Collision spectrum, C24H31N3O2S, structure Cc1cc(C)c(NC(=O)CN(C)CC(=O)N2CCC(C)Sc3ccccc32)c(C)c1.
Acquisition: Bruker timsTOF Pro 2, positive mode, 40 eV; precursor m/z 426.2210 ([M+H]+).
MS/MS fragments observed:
(84.0446) 0.044 C4H6NO+,
(148.1130) 0.581 C10H14N+,
(150.0381) 0.207 C8H8NS+,
(158.0975) 0.194 C11H12N+,
(166.0328) 0.037 C8H8NOS+,
(176.1074) 0.038 C11H14NO+,
(178.0326) 0.154 C9H8NOS+,
(192.0848) 0.565 C11H14NS+,
(194.0822) 0.040,
(219.1498) 0.725 C13H19N2O+,
(220.0792) 0.060 C12H14NOS+,
(263.1218) 1.000 C14H19N2OS+,
(265.1194) 0.081
Collision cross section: 203.1
